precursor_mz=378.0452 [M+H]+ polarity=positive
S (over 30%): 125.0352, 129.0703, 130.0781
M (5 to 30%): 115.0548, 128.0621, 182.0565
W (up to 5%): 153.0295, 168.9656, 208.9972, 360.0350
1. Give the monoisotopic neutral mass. 377.0375
2. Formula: C16H16BrN3O3
3. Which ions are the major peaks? 130.0781 C10H10+; 129.0703 C10H9+; 125.0352 C5H5N2O2+
4. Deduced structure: O=C(O)c1cnn(CC(=O)N2CCCC2c2ccccc2Br)c1
5. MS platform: Bruker timsTOF Pro 2
6. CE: 40 eV
7. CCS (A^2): 177.2
